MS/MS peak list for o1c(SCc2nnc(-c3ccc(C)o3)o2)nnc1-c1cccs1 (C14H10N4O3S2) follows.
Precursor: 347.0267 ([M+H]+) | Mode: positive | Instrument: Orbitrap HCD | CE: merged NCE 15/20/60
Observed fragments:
79.0539 31
95.0488 40
107.0490 88
109.0281 903
163.0503 1000 [C8H7N2O2+]
195.0224 22 [C8H7N2O2S+]
287.0600 22
347.0265 99 [C14H11N4O3S2+]
